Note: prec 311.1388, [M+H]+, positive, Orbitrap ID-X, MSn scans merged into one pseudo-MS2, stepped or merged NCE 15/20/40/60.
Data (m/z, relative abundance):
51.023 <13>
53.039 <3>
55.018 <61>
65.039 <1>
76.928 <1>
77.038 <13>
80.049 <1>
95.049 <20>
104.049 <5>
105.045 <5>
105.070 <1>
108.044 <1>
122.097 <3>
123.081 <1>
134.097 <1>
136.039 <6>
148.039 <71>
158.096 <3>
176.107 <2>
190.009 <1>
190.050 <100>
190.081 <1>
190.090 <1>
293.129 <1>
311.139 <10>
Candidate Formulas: C8H16F2N8O3 (+0.6 ppm), C18H18N2O3 (-0.7 ppm), C15H22ClF3O (+1.3 ppm), C13H21F3N2OS (-3.7 ppm), C15H19FN2O4 (-4.4 ppm); 21 CHNOPSFCl formulas within 5 ppm
Formula: C18H18N2O3
Fragments: 190.050 C10H8NO3+, 148.039 C8H6NO2+, 136.039 C7H6NO2+, 77.038 C6H5+, 55.018 C3H3O+
Diagnostic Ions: 77.038 = phenyl
Groups: amide, benzene ring
Smiles: Cc1cc(C)cc(NC(=O)CCn2c(=O)oc3ccccc32)c1
